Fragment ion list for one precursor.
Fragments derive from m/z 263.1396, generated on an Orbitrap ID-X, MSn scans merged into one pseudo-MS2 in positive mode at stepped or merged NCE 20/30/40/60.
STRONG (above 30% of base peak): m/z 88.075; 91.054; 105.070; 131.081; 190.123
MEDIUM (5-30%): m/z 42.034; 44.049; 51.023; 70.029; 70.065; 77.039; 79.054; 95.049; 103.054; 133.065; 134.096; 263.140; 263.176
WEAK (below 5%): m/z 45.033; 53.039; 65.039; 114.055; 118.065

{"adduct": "[M+H]+", "neutral_mass": "262.1317", "precursor_ion": "C14H19N2O3+", "fragments": "131.081 C5H11N2O2+; 105.070 C8H9+; 91.054 C7H7+; 88.075 C4H10NO+; 79.054 C6H7+; 77.039 C6H5+; 70.065 C4H8N+; 51.023 C4H3+", "diagnostic_ions": "91.054 = benzyl/tropylium; 77.039 = phenyl", "formula": "C14H18N2O3", "rdbe": "7", "groups": "urea, benzene ring, morpholine", "smiles": "O=C(NC1COCc2ccccc21)N1CCOCC1"}
